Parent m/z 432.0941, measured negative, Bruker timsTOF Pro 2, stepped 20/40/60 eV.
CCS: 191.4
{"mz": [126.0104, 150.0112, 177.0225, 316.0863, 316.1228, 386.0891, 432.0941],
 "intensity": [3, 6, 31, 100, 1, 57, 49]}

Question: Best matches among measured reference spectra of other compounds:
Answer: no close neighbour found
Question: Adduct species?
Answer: [M+HCOO]-
Question: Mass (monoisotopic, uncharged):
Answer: 387.0961
Question: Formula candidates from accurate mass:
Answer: C12H17N7O6S (-0.5 ppm), C17H17ClF3N3O2 (-0.6 ppm), C13H24ClFN3O3PS (+2.7 ppm); 147 CHNOPSFCl formulas within 10 ppm
Question: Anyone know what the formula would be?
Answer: C17H17ClF3N3O2
Question: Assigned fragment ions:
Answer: 386.0891 C17H16ClF3N3O2-, 316.0863 C16H15ClN3O2-, 177.0225 C9H6ClN2-
Question: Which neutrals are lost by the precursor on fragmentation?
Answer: CH2O2 (formic acid from the adduct) to 386.0891
Question: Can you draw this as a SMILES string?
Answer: O=C(c1cnn(-c2cccc(Cl)c2)c1)N1CCCC(O)(C(F)(F)F)CC1
